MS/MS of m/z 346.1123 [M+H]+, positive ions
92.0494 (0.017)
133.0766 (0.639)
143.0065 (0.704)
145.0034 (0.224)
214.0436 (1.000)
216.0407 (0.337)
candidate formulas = C18H17ClFN3O (+1.8 ppm), C15H23NO4S2 (-5.3 ppm), C13H19F4NO3S (+8.2 ppm); 71 CHNOPSFCl formulas within 10 ppm
formula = C18H17ClFN3O
fragments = 214.0436 C10H10ClFNO+, 143.0065 C7H5ClF+, 133.0766 C8H9N2+
smiles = Cc1nc2ccccc2n1CCNC(=O)Cc1c(F)cccc1Cl
name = 2-(2-chloro-6-fluorophenyl)-N-[2-(2-methyl-1H-1,3-benzodiazol-1-yl)ethyl]acetamide
instrument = Bruker timsTOF Pro 2
collision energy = 40 eV
ccs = 171.3
